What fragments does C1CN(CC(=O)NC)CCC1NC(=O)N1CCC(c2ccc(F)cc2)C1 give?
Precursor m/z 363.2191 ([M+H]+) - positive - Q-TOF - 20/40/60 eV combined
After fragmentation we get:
96.0809 6
109.0451 11
139.0872 77
149.0768 17
198.1245 100
363.2191 9
Collision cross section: 194.8
